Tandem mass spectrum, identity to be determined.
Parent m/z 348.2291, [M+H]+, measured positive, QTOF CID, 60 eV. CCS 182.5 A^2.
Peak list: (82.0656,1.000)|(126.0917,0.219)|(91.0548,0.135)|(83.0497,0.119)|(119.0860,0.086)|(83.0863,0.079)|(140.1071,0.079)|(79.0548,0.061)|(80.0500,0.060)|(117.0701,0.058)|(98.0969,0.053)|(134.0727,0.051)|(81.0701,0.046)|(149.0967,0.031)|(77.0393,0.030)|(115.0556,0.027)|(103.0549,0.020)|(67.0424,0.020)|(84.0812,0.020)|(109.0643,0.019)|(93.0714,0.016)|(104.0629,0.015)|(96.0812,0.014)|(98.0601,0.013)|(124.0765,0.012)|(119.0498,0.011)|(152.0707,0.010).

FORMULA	C19H29N3O3
SMILES	CNC(=O)CC1CCN(C(=O)NCCc2cc(C)ccc2OC)CC1
